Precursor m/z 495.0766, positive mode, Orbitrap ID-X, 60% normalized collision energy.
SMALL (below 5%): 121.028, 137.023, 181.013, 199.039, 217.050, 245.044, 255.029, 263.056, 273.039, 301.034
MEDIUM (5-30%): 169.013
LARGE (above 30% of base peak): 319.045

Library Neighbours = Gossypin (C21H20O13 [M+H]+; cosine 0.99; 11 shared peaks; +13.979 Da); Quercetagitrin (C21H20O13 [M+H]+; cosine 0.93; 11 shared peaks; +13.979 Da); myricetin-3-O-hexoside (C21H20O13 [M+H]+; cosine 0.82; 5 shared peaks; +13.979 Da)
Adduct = [M+H]+
Formula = C21H18O14
Neutral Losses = C6H8O6 (an anhydro-hexuronic acid) to 319.045
Name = Hibifolin
Smiles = c12c(O)cc(O)c(OC3OC(C(=O)O)C(O)C(O)C3O)c1oc(-c1ccc(O)c(O)c1)c(O)c2=O
Main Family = Malvaceae
